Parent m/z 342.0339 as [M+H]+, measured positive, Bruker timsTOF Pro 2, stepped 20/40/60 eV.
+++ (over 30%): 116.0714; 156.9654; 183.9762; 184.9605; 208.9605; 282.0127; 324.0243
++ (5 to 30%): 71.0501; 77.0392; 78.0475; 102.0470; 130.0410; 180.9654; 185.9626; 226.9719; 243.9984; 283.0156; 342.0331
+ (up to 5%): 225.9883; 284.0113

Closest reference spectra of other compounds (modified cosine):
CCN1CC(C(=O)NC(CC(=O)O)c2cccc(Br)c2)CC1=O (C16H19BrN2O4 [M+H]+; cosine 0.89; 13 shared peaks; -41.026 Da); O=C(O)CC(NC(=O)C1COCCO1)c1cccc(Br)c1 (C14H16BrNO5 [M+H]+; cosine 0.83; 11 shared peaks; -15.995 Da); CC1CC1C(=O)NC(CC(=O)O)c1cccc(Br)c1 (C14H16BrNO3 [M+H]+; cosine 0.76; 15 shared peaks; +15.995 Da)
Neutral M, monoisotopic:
341.0263
Which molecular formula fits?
C14H16BrNO4
Which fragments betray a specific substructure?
77.0392 = phenyl
Q: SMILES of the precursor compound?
O=C(O)CC(NC(=O)C1CCCO1)c1cccc(Br)c1
